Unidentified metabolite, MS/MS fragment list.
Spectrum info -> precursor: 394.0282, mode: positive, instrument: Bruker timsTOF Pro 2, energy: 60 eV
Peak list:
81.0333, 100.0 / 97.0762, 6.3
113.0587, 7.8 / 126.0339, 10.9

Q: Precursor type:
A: [M+Na]+
Q: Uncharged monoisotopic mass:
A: 371.0394
Q: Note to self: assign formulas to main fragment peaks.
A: 126.0339 C9H4N+, 81.0333 C5H5O+
Q: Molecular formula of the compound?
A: C16H15ClFNO4S
Q: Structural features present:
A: amide; benzene ring; furan; aryl fluoride; aryl chloride
Q: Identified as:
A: 2-chloro-N-(1,1-dioxo-1lambda6-thiolan-3-yl)-6-fluoro-N-[(furan-2-yl)methyl]benzamide
Q: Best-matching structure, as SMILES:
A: O=C(c1c(F)cccc1Cl)N(Cc1ccco1)C1CCS(=O)(=O)C1
